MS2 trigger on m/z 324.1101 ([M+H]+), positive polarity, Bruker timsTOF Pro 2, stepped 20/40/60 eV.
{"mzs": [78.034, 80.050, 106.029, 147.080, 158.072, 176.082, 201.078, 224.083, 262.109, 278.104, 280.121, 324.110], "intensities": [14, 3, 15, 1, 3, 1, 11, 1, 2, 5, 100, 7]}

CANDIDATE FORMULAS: C9H19ClN7O2P (+0.6 ppm), C16H13N5O3 (+3.0 ppm), C12H21NO7S (-3.2 ppm), C9H18FN7OS2 (+9.3 ppm); 53 CHNOPSFCl formulas within 10 ppm
FORMULA: C16H13N5O3
GROUPS: carboxylic acid; amide; benzene ring; pyridine
NAME: 5-{[3-(5-methyl-1H-1,2,4-triazol-3-yl)phenyl]carbamoyl}pyridine-2-carboxylic acid
SMILES: Cc1nc(-c2cccc(NC(=O)c3ccc(C(=O)O)nc3)c2)n[nH]1
